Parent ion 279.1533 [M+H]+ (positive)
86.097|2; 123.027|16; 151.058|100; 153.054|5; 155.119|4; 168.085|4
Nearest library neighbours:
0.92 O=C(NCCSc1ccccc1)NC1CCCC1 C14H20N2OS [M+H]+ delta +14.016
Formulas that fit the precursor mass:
C15H22N2OS (+2.7 ppm), C20H19F (-3.8 ppm), C13H24FO3P (+4.7 ppm), C11H22N2O6 (-6.3 ppm), C8H19FN8S (+8.2 ppm); 18 CHNOPSFCl formulas within 10 ppm
Suggest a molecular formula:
C15H22N2OS
Assign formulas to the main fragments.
168.085 C9H14NS+; 155.119 C8H15N2O+; 151.058 C9H11S+; 123.027 C7H7S+
What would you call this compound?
3-cyclopentyl-1-{2-[(4-methylphenyl)sulfanyl]ethyl}urea
Annotated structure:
Cc1ccc(SCCNC(=O)NC2CCCC2)cc1
Instrument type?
Bruker timsTOF Pro 2
Energy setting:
20 eV
Collision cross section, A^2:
169.7
